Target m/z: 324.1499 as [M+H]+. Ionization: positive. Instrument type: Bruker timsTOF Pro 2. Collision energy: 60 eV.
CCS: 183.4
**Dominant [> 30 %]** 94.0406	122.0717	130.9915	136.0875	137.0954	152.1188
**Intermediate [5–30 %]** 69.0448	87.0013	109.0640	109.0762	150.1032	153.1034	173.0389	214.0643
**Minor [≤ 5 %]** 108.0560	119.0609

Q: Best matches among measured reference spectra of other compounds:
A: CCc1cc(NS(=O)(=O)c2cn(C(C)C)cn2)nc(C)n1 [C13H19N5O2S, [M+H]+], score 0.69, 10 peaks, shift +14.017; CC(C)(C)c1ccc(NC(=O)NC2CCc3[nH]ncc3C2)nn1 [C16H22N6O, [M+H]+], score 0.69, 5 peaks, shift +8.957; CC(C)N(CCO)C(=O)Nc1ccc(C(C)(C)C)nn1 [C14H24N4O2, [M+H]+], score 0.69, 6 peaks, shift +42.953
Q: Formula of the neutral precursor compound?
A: C14H21N5O2S
Q: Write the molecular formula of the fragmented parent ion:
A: C14H22N5O2S+
Q: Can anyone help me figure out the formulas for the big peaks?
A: 152.1188 C8H14N3+; 150.1032 C8H12N3+; 136.0875 C7H10N3+; 130.9915 C3H3N2O2S+; 109.0762 C6H9N2+; 94.0406 C4H4N3+; 87.0013 C2H3N2S+; 69.0448 C3H5N2+
Q: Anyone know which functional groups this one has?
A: sulfonamide; imidazole; pyrimidine
Q: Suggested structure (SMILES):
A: CC(C)n1cnc(S(=O)(=O)Nc2ccnc(C(C)(C)C)n2)c1
